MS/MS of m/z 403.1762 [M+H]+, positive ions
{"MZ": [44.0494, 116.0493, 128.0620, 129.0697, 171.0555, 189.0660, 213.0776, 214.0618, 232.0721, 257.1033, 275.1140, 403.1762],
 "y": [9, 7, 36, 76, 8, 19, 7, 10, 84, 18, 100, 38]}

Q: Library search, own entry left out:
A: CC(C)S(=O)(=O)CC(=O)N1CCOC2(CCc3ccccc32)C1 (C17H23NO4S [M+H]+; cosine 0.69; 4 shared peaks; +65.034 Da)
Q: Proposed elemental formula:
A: C23H22N4O3
Q: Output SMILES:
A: NC(=O)c1cc(C(=O)N2CCOC3(CCc4ccccc43)C2)nn1-c1ccccc1
Q: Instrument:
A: Orbitrap ID-X
Q: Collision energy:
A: stepped or merged NCE 15/20/30/60
